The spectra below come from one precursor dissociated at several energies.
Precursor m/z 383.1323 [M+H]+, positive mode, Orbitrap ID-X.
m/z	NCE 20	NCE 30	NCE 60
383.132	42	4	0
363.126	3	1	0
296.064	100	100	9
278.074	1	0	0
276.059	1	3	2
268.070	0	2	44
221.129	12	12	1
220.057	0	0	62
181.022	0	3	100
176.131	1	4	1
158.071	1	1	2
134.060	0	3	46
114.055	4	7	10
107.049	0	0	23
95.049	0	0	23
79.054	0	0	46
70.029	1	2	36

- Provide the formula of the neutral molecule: C17H17F3N4O3
- Resolved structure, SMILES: Cc1c(NC(=O)c2cc(C(F)(F)F)[nH]n2)cccc1C(=O)N1CCOCC1
